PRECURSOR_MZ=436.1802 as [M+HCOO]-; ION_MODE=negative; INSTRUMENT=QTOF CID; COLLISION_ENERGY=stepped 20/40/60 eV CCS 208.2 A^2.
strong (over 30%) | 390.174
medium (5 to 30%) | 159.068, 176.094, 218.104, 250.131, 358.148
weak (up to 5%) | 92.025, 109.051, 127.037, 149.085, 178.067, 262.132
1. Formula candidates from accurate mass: C19H23F2N5O2 (0.0 ppm), C12H30ClN5O7 (-3.5 ppm), C16H29F4NO3S (+4.0 ppm), C12H28F3N7S2 (+5.2 ppm); 79 CHNOPSFCl formulas within 10 ppm
2. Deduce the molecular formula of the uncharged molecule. C19H23F2N5O2
3. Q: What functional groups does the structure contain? amide; methoxy; benzene ring; pyrrolidine; pyrimidine; aryl fluoride
4. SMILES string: COC1CN(c2ccnc(N)n2)CC1NC(=O)CCCc1cc(F)ccc1F
